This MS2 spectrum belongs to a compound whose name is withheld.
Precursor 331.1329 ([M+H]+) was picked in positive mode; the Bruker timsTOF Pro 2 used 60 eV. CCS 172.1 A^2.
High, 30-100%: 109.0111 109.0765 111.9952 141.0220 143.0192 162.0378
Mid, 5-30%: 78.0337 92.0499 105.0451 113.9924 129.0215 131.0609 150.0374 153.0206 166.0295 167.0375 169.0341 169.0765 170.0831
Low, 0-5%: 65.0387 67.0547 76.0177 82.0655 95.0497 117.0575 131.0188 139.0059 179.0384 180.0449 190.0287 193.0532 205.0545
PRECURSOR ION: C17H20ClN4O+
FORMULA: C17H19ClN4O
RDBE: 10
SMILES: Cc1ccnc(NC(=O)C2CCN(c3ncccc3Cl)CC2)c1
